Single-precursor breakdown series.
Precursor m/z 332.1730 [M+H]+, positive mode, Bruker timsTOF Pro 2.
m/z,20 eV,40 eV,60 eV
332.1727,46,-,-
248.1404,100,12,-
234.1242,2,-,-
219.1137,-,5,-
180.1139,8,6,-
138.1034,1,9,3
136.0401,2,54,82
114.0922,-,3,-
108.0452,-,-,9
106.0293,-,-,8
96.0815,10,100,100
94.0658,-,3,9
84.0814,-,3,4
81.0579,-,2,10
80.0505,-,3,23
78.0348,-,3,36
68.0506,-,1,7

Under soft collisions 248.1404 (C13H18N3O2+) leads; under hard collisions 96.0815 (C6H10N+) leads.
FRAGMENTS	248.1404 C13H18N3O2+, 136.0401 C7H6NO2+, 96.0815 C6H10N+, 81.0579 C5H7N+, 80.0505 C5H6N+, 78.0348 C5H4N+
FORMULA	C16H21N5O3
SMILES	COc1ncccc1C(=O)NC1CCCN(Cc2noc(C)n2)C1
